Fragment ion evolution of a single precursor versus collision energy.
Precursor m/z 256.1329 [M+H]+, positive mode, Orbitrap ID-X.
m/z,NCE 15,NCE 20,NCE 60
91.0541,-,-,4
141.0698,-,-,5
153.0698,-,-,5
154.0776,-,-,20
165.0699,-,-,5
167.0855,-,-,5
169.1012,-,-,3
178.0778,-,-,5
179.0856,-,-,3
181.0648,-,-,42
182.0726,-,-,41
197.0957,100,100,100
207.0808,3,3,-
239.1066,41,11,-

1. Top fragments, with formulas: 239.1066 C16H15O2+; 197.0957 C14H13O+; 154.0776 C12H10+
2. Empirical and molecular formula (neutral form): C16H17NO2
3. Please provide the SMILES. COC(=O)CC(N)c1ccc(-c2ccccc2)cc1
